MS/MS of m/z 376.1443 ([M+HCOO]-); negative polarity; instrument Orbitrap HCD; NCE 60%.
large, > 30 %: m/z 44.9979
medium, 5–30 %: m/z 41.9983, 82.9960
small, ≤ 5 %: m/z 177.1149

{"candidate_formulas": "C16H21N5OS (-1.8 ppm), C10H24Cl2FN7 (+2.0 ppm), C18H22ClN3O (+2.9 ppm), C13H27F2NO2S2 (+2.9 ppm), C10H26ClN5O3S (+4.9 ppm); 20 CHNOPSFCl formulas within 5 ppm", "formula": "C16H21N5OS", "precursor_ion": "C17H22N5O3S-", "diagnostic_ions": "41.9983 = cyanate", "smiles": "Cc1nc(NCCNC(=O)c2cccs2)cc(N2CCCC2)n1"}
